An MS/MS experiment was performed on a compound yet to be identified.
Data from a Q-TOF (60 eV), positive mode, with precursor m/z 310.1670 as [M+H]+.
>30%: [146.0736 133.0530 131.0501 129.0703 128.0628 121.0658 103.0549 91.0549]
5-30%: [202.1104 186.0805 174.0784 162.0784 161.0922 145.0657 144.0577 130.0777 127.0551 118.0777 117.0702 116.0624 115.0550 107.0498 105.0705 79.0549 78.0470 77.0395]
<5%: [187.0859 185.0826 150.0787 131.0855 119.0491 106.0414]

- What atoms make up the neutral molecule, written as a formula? C17H19N5O
- Groups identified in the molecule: methoxy; aniline nitrogen; benzene ring; pyrrolidine; pyrazole; pyrimidine
- Propose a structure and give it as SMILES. COc1ccc(C2CCCN2c2ncnc3c2cnn3C)cc1
